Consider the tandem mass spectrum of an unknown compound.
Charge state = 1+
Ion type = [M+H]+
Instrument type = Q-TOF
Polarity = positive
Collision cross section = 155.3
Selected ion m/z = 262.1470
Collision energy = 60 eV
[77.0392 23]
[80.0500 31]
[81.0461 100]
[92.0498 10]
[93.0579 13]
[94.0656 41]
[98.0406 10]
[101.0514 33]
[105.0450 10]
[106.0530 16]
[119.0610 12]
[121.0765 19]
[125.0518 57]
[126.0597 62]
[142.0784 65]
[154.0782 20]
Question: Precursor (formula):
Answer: C13H17FN5+
Question: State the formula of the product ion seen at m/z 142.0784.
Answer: C6H9FN3+
Question: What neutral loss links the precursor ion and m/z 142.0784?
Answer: C7H8N2
Question: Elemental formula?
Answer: C13H16FN5
Question: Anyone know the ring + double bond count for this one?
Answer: 8
Question: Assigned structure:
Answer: Cc1nc(C)c(F)c(N2CCCC2c2ccn[nH]2)n1
